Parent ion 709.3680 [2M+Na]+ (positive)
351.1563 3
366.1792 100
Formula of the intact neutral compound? C19H25N3O3. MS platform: Bruker timsTOF Pro 2. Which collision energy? 20/40/60 eV combined. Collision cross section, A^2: 276.0.
